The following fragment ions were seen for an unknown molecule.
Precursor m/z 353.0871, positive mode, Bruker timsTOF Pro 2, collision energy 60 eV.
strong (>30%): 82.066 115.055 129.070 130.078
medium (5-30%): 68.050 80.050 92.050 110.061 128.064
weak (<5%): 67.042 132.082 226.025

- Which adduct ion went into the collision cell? [M+H]+
- What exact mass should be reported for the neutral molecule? 352.0786
- Which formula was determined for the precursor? C16H22BrN2O2+
- Formula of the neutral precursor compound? C16H21BrN2O2
- How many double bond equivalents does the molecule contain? 7
- Functional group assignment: amide; alcohol; secondary amine; benzene ring; pyrrolidine; aryl bromide
- Name: rac-N-[1-(5-bromo-2-methylphenyl)cyclopropyl]-2-[(3R,4S)-4-hydroxypyrrolidin-3-yl]acetamide
- What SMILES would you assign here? Cc1ccc(Br)cc1C1(NC(=O)CC2CNCC2O)CC1
